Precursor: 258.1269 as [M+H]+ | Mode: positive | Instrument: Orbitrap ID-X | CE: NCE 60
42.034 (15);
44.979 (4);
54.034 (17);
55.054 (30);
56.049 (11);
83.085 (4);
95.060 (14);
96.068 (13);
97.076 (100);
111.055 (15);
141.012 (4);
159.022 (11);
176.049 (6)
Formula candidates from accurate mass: C11H19N3O2S (-0.7 ppm), C10H21ClFNO3 (+0.9 ppm), C11H16F5N (-2.6 ppm), C6H20ClN7S (+2.6 ppm), C8H17F2N3O4 (+3.5 ppm); 8 CHNOPSFCl formulas within 5 ppm
From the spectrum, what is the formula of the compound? C11H19N3O2S
Annotated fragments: 97.076 C5H9N2+; 95.060 C5H7N2+; 55.054 C4H7+; 54.034 C3H4N+; 42.034 C2H4N+
Detected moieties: sulfonamide, pyrazole
Best-matching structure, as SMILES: Cc1n[nH]c(C)c1S(=O)(=O)NCC1CCCC1
